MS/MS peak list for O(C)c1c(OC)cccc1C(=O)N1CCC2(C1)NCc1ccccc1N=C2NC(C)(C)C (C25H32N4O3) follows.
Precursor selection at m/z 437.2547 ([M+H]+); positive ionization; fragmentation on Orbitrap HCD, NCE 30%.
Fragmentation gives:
strong (>30%): 106.0648 165.0545
medium (5-30%): 133.0757 173.1075 249.1237 276.1351 332.1984 337.1558 354.1820
weak (<5%): 437.2566
